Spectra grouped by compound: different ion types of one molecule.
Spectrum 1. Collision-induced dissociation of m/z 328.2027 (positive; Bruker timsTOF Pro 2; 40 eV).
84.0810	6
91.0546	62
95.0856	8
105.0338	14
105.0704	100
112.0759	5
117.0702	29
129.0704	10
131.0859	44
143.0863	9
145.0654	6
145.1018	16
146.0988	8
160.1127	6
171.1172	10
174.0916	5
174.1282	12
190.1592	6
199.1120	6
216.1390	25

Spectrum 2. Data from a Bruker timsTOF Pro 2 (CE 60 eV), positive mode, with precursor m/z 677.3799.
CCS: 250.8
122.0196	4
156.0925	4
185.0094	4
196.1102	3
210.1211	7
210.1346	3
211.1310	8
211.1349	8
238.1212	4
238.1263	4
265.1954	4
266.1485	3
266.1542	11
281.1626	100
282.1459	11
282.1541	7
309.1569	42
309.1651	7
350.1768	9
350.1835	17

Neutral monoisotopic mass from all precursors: 327.1954 from 328.2027 as [M+H]+, 327.1953 from 677.3799 as [2M+Na]+.
{"formula": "C19H25N3O2", "fragments": "from the [M+H]+ precursor, 216.1390 C14H18NO+, 131.0859 C10H11+, 117.0702 C9H9+, 105.0704 C8H9+, 91.0546 C7H7+", "smiles": "Cc1noc(C)c1NC(=O)N1CCCC(C)(c2ccccc2)CC1"}
